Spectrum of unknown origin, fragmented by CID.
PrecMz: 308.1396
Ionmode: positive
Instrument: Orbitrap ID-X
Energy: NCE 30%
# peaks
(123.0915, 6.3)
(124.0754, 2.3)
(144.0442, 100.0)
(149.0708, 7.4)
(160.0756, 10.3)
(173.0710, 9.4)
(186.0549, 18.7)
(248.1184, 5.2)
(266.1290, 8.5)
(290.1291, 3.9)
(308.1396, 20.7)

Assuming [M+H]+, what neutral mass results? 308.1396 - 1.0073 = 307.1323 Da.
Candidates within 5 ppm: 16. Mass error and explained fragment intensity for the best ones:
C18H17N3O2 +0.8 ppm, 100%
C8H15F2N9O2 +2.1 ppm, 100%
C15H18FN3O3 -2.9 ppm, 100%
C16H22NO3P -4.6 ppm, 76%
Rather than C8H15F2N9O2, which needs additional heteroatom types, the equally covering C18H17N3O2 is selected (+0.8 ppm, RDBE 12).
Proposed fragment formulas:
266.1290 C16H16N3O+, loss of C2H2O
186.0549 C11H8NO2+, loss of C7H10N2
173.0710 C10H9N2O+, loss of C8H9NO
160.0756 C10H10NO+, loss of C8H8N2O
149.0708 C8H9N2O+, loss of C10H9NO
144.0442 C9H6NO+, loss of C9H12N2O
123.0915 C7H11N2+, loss of C11H7NO2
Substructures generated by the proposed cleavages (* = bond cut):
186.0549 *C(=O)c1c(-c2ccccc2)noc1C
160.0756 *c1c(-c2ccccc2)noc1C
149.0708 *C(=O)Nc1cc(C)cc(C)n1
144.0442 *c1onc(-c2ccccc2)c1*
ID: Cc1cc(C)nc(NC(=O)c2c(-c3ccccc3)noc2C)c1  FORMULA: C18H17N3O2
